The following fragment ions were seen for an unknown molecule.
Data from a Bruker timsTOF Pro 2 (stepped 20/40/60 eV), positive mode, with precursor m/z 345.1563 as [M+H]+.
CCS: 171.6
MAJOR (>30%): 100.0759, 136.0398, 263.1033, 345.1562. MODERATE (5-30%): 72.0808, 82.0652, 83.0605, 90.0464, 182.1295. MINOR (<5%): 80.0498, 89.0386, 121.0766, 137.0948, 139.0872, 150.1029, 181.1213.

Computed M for [M+H]+: 345.1563 - 1.0073 = 344.1490
Got 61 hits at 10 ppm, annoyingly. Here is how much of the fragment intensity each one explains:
C10H20N10O2S -0.3 ppm, 100%
C17H20N4O4 +1.7 ppm, 100%
C12H21ClN8O2 +4.1 ppm, 100%
Parsimony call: C17H20N4O4 (+1.7 ppm, RDBE 10) beats C10H20N10O2S, which covers the fragments equally but needs more heteroatom kinds.
Fragment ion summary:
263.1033 C13H15N2O4+, loss of C4H6N2
136.0398 C7H6NO2+, loss of C10H15N3O2
100.0759 C5H10NO+, loss of C12H11N3O3; methylene-morpholinium
90.0464 C7H6+, loss of C10H15N4O4
83.0605 C4H7N2+, loss of C13H14N2O4
Substructures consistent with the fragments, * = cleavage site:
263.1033 *C1(C)CN(C(=O)Cc2cccc([N+](=O)[O-])c2)CCO1
136.0398 *Cc1cccc([N+](=O)[O-])c1
100.0759 *N1CCOC(*)(C)C1
90.0464 *Cc1cccc(*)c1
It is 1-[2-methyl-2-(1-methyl-1H-pyrazol-4-yl)morpholin-4-yl]-2-(3-nitrophenyl)ethan-1-one, C17H20N4O4; SMILES string CC1(c2cnn(C)c2)CN(C(=O)Cc2cccc([N+](=O)[O-])c2)CCO1.
Some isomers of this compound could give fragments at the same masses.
